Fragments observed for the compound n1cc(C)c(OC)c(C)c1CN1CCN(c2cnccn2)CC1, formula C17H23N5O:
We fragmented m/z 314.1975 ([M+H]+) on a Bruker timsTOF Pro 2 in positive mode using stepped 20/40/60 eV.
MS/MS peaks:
> 30 %: 120.081 [C8H10N+]	314.199 [C17H24N5O+] | 5–30 %: 77.039	91.055 [C7H7+]	93.070	122.071 [C6H8N3+]	148.087 [C8H10N3+]	150.092 [C9H12NO+]	193.134 [C11H17N2O+] | ≤ 5 %: 138.092 [C8H12NO+]	162.090 [C10H12NO+]	177.112 [C9H13N4+]
CCS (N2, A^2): 180.9
